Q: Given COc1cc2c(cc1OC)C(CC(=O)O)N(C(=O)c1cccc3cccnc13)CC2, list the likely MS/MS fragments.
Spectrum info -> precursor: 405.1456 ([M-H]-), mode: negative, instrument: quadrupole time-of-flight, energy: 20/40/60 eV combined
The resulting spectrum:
above 30% of base peak	405.1459 / 361.1559 / 162.0689 / 147.0454 / 128.0504
5-30%	177.0920 / 142.0658
below 5%	232.0979 / 146.0357
Ion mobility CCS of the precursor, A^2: 199.3
